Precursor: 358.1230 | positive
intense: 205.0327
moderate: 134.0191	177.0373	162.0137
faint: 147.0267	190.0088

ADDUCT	[M+H]+
CANDIDATE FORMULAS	C18H19N3O3S (+2.8 ppm), C16H16FN7S (-4.1 ppm), C21H15F4N (+4.7 ppm), C11H19F3N5O3P (-5.7 ppm); 86 CHNOPSFCl formulas within 10 ppm
FORMULA	C18H19N3O3S
PRECURSOR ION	C18H20N3O3S+
SMILES	COc1ccc2sc(C(=O)N3CCCCC3c3ncon3)c(C)c2c1
INSTRUMENT	Bruker timsTOF Pro 2
COLLISION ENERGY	stepped 20/40/60 eV
CCS	182.7
